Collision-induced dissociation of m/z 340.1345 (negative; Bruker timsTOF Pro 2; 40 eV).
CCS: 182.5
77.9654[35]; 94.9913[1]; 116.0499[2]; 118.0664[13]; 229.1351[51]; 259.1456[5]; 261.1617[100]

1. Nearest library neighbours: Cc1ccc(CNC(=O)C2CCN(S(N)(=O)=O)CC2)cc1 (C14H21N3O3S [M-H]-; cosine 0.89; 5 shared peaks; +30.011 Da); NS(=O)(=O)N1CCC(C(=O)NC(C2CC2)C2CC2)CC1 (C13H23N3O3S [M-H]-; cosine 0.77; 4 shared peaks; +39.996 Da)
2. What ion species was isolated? [M-H]-
3. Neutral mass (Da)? 341.1409
4. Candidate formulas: C13H28NO5PS (-2.4 ppm), C15H23N3O4S (+2.5 ppm), C16H24NO5P (+7.5 ppm); 53 CHNOPSFCl formulas within 10 ppm
5. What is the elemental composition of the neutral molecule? C15H23N3O4S
6. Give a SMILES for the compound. COCc1ccc(CNC(=O)C2CCN(S(N)(=O)=O)CC2)cc1
